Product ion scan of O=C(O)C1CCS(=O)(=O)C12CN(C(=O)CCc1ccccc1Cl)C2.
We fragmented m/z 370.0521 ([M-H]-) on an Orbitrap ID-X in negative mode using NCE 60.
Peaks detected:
abundant	63.9619 [O2S-]
less abundant	61.9878,64.9697 [HO2S-]
low abundance	79.9568 [O3S-]
